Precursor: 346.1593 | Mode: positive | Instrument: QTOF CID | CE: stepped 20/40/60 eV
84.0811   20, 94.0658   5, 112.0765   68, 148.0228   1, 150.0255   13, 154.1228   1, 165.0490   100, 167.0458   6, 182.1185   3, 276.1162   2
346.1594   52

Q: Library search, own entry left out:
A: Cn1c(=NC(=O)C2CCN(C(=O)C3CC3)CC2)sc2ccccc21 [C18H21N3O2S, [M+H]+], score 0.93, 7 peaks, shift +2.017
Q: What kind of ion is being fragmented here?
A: [M+H]+
Q: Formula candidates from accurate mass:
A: C15H24FN3O3S (-0.6 ppm), C16H17F2N7 (+2.0 ppm), C18H23N3O2S (+2.7 ppm), C19H24NO3P (+7.7 ppm), C15H19N7O3 (-8.4 ppm); 59 CHNOPSFCl formulas within 10 ppm
Q: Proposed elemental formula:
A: C18H23N3O2S
Q: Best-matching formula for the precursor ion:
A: C18H24N3O2S+
Q: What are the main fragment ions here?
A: 165.0490 C8H9N2S+, 150.0255 C7H6N2S+, 112.0765 C6H10NO+, 94.0658 C6H8N+, 84.0811 C5H10N+
Q: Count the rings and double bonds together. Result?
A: 9
Q: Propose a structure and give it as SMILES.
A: c1cccc2sc(=NC(=O)C3CCN(C(=O)CCC)CC3)n(C)c12
